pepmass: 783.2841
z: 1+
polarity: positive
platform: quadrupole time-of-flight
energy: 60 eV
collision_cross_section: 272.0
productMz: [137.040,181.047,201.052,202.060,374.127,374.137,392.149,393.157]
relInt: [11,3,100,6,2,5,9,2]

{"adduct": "[2M+H]+", "neutral_mass": "391.1395", "formula": "C21H20F3NO3", "fragments": "202.060 C10H9F3O+, 201.052 C10H8F3O+", "groups": "carboxylic acid; amide; benzene ring; pyrrolidine; trifluoromethyl", "smiles": "O=C(O)C1CN(C(=O)c2ccccc2CCC(F)(F)F)CC1c1ccccc1"}
